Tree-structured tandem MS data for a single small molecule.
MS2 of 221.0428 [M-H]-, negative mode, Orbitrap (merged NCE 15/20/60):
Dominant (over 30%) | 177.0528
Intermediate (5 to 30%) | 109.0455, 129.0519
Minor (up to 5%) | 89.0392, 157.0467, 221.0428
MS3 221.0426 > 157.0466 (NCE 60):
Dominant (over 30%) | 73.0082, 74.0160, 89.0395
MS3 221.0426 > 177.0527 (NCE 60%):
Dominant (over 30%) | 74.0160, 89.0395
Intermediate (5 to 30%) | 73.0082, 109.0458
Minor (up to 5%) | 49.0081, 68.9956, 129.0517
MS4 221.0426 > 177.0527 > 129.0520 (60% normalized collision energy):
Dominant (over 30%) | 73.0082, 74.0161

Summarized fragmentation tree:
C9H8F3O3- -(CHFO2)-> C8H7F2O-
C9H8F3O3- -(CO2)-> C8H8F3O- -(CHFO)-> C7H7F2-
Formula	C9H9F3O3
Smiles	CC(C)c1occ(C(F)(F)F)c1C(=O)O
Name	2-(propan-2-yl)-4-(trifluoromethyl)furan-3-carboxylic acid
